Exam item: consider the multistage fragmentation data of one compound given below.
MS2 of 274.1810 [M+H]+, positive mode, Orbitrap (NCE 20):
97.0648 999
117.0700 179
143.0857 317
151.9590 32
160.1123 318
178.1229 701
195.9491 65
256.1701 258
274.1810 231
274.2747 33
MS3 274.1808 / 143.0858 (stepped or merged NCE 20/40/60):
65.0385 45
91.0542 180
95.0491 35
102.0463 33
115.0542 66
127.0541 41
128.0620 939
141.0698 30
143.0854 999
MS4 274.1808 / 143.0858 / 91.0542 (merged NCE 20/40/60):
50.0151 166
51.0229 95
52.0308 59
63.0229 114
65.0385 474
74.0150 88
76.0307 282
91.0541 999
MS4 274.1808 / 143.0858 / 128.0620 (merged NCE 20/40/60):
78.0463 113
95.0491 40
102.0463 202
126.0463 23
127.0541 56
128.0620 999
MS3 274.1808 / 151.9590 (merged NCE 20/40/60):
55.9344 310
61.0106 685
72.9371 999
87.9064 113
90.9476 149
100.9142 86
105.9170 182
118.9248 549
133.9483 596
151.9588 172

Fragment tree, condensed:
C17H24NO2+, minus C6H13NO2 gives C11H11+, minus C4H4 gives C7H7+
C17H24NO2+, minus C6H13NO2 gives C11H11+, minus CH3 gives C10H8+
1. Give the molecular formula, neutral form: C17H23NO2
2. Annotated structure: CC1(C)CC1C(=O)NCC1CCC(c2ccccc2)O1
